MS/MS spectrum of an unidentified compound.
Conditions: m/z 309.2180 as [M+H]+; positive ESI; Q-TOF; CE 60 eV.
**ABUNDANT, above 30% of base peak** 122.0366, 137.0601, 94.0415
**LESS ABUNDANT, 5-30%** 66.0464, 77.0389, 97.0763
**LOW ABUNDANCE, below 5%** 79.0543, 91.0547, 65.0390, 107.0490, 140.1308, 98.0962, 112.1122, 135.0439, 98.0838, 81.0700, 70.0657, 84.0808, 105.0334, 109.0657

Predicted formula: C17H28N2O3. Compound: 4-{[4-(2-hydroxy-2-methylpropyl)-2-methylpiperazin-1-yl]methyl}-2-methoxyphenol. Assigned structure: COc1cc(CN2CCN(CC(C)(C)O)CC2C)ccc1O.
